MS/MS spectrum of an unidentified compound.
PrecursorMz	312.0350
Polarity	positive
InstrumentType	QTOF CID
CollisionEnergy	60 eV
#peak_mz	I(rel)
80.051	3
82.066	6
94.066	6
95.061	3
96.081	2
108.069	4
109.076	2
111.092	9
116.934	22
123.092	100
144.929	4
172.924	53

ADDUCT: [M+H]+
FORMULA: C12H14BrN3O2
SMILES: Cc1nn(C)c(C)c1CNC(=O)c1ccc(Br)o1
